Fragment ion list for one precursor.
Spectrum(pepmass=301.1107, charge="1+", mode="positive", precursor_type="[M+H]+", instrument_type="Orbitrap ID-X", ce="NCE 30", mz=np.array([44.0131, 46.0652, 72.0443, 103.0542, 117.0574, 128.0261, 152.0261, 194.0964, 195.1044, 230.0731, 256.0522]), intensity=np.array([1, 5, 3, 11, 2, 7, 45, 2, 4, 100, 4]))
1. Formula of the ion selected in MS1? C17H18ClN2O+
2. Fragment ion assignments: 230.0731 C14H13ClN+, 152.0261 C8H7ClN+, 103.0542 C8H7+
3. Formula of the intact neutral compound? C17H17ClN2O
4. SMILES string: CCN=C1Nc2ccc(Cl)cc2C(C)(c2ccccc2)O1
